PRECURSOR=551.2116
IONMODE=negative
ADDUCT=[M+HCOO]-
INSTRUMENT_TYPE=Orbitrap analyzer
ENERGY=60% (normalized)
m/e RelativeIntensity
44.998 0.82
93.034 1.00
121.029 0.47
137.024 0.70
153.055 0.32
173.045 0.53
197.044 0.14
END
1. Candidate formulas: C28H28F2N4O3 (+0.9 ppm), C26H34O10 (-3.6 ppm), C23H37ClFN2O5P (+4.2 ppm); 165 CHNOPSFCl formulas within 5 ppm
2. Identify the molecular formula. C26H34O10
3. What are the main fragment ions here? 153.055 C8H9O3-; 121.029 C7H5O2-; 93.034 C6H5O-; 44.998 CHO2-
4. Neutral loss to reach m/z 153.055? C19H26O9
5. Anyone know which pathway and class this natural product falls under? Shikimates and Phenylpropanoids > Lignans > Neolignans
6. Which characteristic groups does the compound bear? alcohol; methoxy; glycoside; benzene ring
7. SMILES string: COc1cc(C2Oc3c(OC)cc(CCCO)cc3C2CO)ccc1OC1OC(C)C(O)C(O)C1O
8. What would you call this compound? Icariside E4
9. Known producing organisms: Acer truncatum, Acer saccharum
